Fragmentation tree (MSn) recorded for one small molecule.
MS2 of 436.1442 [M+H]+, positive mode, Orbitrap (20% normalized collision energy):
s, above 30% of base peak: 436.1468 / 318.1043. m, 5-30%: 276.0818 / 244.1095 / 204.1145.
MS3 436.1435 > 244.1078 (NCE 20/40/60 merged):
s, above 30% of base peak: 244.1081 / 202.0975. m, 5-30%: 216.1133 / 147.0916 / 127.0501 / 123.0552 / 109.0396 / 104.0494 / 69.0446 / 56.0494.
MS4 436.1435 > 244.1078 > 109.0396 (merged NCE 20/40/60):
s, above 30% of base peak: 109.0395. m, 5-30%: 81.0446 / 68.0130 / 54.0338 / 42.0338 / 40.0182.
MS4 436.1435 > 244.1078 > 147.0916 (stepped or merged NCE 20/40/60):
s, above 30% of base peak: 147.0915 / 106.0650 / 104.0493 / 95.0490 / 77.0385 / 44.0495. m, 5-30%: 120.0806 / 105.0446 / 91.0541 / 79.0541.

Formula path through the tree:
C22H22N5O3S+ -(C9H8N2OS)-> C13H14N3O2+ -(C8H9NO)-> C5H5N2O+
C22H22N5O3S+ -(C9H8N2OS)-> C13H14N3O2+ -(C4H3NO2)-> C9H11N2+
MolecularFormula: C22H21N5O3S
Structure, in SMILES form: Cc1c(NC(=O)CSc2nnc(Cc3ccccc3)o2)c(=O)n(-c2ccccc2)n1C
